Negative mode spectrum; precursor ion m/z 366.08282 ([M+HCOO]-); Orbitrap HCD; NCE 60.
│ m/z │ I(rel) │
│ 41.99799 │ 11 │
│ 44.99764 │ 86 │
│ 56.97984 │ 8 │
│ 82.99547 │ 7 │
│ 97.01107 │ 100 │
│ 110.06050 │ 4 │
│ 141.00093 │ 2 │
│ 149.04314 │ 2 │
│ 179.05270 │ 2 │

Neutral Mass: 321.0857
Formula: C16H19NO2S2
Smiles: c1ccsc1C(NC(=O)c1cc(C)cs1)C1CCOCC1
Name: 4-methyl-N-[(oxan-4-yl)(thiophen-2-yl)methyl]thiophene-2-carboxamide
